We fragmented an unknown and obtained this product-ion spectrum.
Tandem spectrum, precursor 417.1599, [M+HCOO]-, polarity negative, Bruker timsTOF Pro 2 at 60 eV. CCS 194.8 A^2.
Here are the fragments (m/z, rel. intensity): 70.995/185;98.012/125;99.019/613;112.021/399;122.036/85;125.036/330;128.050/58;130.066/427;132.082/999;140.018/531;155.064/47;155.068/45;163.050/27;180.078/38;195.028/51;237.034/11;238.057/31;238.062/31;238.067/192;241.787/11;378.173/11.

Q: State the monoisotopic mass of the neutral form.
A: 372.1620
Q: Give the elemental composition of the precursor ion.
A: C20H25N4O4S-
Q: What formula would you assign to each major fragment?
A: 155.064 C7H11N2S-, 132.082 C9H10N-, 130.066 C9H8N-, 125.036 C5H5N2O2-, 122.036 C5H4N3O-, 112.021 C5H6NS-, 99.019 C3H3N2O2-, 98.012 C3H2N2O2-
Q: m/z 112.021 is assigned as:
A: C5H6NS-
Q: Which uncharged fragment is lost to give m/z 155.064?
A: C13H14N2O4
Q: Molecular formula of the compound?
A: C19H24N4O2S
Q: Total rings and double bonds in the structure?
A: 10
Q: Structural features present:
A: amide, urea, benzene ring, thiazole
Q: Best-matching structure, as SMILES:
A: Cc1nc(C)c(C(C)NC(=O)NCC(=O)N2CCCc3ccccc32)s1
